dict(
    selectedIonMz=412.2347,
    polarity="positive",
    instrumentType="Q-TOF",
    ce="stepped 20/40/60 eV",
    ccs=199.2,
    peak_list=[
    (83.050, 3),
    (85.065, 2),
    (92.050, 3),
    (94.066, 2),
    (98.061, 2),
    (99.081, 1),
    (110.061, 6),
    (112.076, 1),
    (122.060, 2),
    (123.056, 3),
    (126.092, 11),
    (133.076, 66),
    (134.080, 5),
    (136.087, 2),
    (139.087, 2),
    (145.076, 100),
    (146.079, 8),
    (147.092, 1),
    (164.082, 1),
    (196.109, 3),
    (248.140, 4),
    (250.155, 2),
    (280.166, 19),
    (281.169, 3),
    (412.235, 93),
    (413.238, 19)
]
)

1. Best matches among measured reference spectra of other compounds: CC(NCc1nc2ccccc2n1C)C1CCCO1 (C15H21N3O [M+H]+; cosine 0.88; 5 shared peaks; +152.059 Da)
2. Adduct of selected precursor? [M+H]+
3. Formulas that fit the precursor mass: C21H37Cl2F2N (+0.8 ppm), C22H29N5O3 (+0.9 ppm), C20H31F2N5S (+1.5 ppm), C19H36ClF2N3S (-3.0 ppm), C15H34FN7OS2 (+5.8 ppm); 55 CHNOPSFCl formulas within 10 ppm
4. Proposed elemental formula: C22H29N5O3
5. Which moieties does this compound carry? methoxy; tertiary amine; pyridine; piperidine; imidazole
6. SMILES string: o1nc(C2CCOCC2)nc1C1(OC)CCN(Cc2cnc3c(C)cccn23)CC1
